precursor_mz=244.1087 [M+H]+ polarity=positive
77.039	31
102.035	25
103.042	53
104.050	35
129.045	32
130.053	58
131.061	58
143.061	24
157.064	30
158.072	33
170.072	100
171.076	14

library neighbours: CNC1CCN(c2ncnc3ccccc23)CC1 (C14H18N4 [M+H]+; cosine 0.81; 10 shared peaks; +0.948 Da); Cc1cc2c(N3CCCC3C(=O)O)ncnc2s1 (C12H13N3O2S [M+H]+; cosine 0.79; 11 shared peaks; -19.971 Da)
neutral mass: 243.1008
formula: C13H13N3O2
precursor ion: C13H14N3O2+
fragments: 170.072 C10H8N3+; 131.061 C8H7N2+; 130.053 C8H6N2+
diagnostic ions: 77.039 = phenyl
groups: carboxylic acid, benzene ring, pyrrolidine, pyrimidine
name: 1-(quinazolin-4-yl)pyrrolidine-2-carboxylic acid
smiles: O=C(O)C1CCCN1c1ncnc2ccccc12
instrument: Bruker timsTOF Pro 2
collision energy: 60 eV
ccs: 150.6
